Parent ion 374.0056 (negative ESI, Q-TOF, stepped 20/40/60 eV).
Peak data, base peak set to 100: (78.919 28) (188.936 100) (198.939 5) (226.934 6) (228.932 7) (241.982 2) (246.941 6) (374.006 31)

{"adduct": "[M-H]-", "formula": "C14H15BrFNO5", "smiles": "O=C(O)CC1CN(C(=O)COc2ccc(Br)cc2F)CCO1", "name": "2-{4-[2-(4-bromo-2-fluorophenoxy)acetyl]morpholin-2-yl}acetic acid"}
